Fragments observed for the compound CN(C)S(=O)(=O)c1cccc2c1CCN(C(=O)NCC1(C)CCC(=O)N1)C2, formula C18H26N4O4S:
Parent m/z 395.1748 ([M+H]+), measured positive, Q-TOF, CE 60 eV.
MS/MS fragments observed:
91.056,12 <C7H7+>
95.050,7 <C6H7O+>
96.045,9 <C5H6NO+>
103.054,27 <C8H7+>
103.059,13
115.056,70 <C9H7+>
116.063,16 <C9H8+>
117.059,29
117.070,100 <C9H9+>
130.066,57 <C9H8N+>
133.091,9
151.023,18 <C8H7OS+>
167.015,8 <C8H7O2S+>
179.017,11 <C9H7O2S+>
198.059,15 <C9H12NO2S+>
222.021,8 <C10H8NO3S+>
Collision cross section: 181.4
